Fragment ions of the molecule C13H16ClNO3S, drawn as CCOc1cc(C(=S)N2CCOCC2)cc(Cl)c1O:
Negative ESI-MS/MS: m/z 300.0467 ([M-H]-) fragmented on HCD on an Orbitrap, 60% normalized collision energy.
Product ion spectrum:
272.014:0.31 = C11H11ClNO3S-
271.007:1.00 = C11H10ClNO3S-
177.996:0.15 = C8H4NO2S-
167.985:0.25
166.977:0.49
150.985:0.14 = C7H3O2S-
